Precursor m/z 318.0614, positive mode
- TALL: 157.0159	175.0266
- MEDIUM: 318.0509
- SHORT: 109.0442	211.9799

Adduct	[M+H]+
Neutral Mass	317.0543
Candidate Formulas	C11H8ClN9O (+0.3 ppm), C13H11ClF3N3O (-0.5 ppm), C10H8N9O2P (+0.8 ppm), C9H12FN7OS2 (+3.9 ppm); 32 CHNOPSFCl formulas within 5 ppm
Formula	C13H11ClF3N3O
Groups	amide, benzene ring, pyrazole, trifluoromethyl, aryl chloride
Smiles	Cc1c(Cl)c(C(=O)Nc2ccc(C(F)(F)F)cc2)nn1C
Instrument	Orbitrap ID-X
Collision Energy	NCE 20%
